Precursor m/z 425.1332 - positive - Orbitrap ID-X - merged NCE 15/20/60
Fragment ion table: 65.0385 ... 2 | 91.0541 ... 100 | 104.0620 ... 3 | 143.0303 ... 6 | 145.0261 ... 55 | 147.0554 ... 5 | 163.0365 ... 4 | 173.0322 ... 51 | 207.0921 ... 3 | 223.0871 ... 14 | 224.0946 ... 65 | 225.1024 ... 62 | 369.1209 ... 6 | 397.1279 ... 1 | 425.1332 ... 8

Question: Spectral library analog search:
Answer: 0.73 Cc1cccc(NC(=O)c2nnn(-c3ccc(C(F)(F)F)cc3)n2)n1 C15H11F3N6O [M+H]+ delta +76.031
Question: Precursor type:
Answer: [M+H]+
Question: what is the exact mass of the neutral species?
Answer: 424.1259
Question: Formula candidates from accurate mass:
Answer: C21H15F3N6O (0.0 ppm), C19H24ClF3O5 (-1.2 ppm), C16H18F2N8O2S (+4.2 ppm), C17H23ClF6O3 (+4.6 ppm), C23H24N2O2S2 (-4.7 ppm); 122 CHNOPSFCl formulas within 5 ppm
Question: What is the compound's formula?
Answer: C21H15F3N6O
Question: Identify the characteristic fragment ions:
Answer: 91.0541 = benzyl/tropylium
Question: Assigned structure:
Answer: O=C(c1nnn(-c2ccc(C(F)(F)F)cc2)n1)N(Cc1ccccc1)c1ccccn1
